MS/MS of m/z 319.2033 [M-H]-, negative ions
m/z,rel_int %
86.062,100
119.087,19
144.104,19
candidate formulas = C18H28N2O3 (+1.8 ppm), C16H33O4P (-3.3 ppm), C18H31ClF2 (+7.3 ppm); 15 CHNOPSFCl formulas within 10 ppm
formula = C18H28N2O3
smiles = Cc1cccc(C)c1CCNC(=O)N(C)CC1(O)CCOCC1
instrument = Bruker timsTOF Pro 2
collision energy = 40 eV
ccs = 184.3
